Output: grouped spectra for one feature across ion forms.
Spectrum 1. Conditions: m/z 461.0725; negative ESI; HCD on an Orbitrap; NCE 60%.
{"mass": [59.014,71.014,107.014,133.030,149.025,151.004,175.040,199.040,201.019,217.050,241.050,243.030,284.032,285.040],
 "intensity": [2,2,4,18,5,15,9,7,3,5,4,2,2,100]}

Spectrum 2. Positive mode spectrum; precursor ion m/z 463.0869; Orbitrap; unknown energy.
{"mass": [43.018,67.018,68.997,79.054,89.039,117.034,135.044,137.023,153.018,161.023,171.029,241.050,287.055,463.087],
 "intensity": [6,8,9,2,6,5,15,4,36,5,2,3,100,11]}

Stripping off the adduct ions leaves 462.0798 from 461.0725 as [M-H]-; 462.0796 from 463.0869 as [M+H]+.
{"formula": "C21H18O12", "fragments": "from the [M+H]+ precursor, 287.055 C15H11O6+, 153.018 C7H5O4+, 135.044 C8H7O2+, 68.997 C3HO2+, 67.018 C4H3O+", "np_class": "Shikimates and Phenylpropanoids; Flavonoids", "smiles": "O=C(O)C1OC(Oc2cc(-c3cc(=O)c4c(O)cc(O)cc4o3)ccc2O)C(O)C(O)C1O", "name": "Luteolin 3'-o-glucuronide", "reported_from": "Salvia officinalis, Salvia rosmarinus, Melissa officinalis, Marchantia berteroana"}
